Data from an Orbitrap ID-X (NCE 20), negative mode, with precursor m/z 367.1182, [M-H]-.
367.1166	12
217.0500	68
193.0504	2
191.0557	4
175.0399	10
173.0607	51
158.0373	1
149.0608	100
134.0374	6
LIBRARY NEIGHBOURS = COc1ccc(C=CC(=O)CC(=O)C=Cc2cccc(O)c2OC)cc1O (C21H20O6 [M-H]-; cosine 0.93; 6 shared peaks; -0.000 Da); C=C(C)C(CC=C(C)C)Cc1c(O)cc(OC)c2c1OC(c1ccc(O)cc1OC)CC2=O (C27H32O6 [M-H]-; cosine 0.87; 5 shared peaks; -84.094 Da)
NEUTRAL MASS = 368.1260
FORMULA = C21H20O6
SMILES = COc1cc(C=CC(=O)C=C(O)C=Cc2ccc(O)c(OC)c2)ccc1O
NAME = (1E,4Z,6E)-5-hydroxy-1,7-bis(4-hydroxy-3-methoxyphenyl)hepta-1,4,6-trien-3-one
